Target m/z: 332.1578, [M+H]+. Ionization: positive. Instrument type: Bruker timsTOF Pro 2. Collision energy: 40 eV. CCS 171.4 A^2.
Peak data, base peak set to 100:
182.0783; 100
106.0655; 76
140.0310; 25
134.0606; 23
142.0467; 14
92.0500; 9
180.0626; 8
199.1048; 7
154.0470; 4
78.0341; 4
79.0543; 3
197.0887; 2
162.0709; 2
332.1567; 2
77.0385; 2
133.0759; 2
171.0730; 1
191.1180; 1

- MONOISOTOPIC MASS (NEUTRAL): 331.1496
- Molecular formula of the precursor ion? C18H20F2N3O+
- What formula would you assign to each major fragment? 182.0783 C10H10F2N+, 140.0310 C7H4F2N+, 106.0655 C7H8N+
- Fragment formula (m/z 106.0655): C7H8N+
- Proposed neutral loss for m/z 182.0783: C8H10N2O
- What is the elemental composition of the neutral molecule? C18H19F2N3O
- Degree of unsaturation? 10
- Functional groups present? amide; aniline nitrogen; benzene ring; pyridine; pyrrolidine; aryl fluoride
- Name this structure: N-[1-(2,4-difluorophenyl)pyrrolidin-3-yl]-3-(pyridin-3-yl)propanamide
- Output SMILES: O=C(CCc1cccnc1)NC1CCN(c2ccc(F)cc2F)C1
